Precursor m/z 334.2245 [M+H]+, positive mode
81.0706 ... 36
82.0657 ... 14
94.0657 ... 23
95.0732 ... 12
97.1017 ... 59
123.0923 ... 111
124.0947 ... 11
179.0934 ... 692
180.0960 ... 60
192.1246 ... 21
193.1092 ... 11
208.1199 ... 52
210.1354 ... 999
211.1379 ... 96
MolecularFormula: C17H27N5O2
Suggested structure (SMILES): CNC(=O)c1nc(C2CCN(C(=O)CC3CCCC3C)CC2)n[nH]1
Which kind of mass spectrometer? Bruker timsTOF Pro 2
Collision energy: 40 eV
CCS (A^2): 178.6
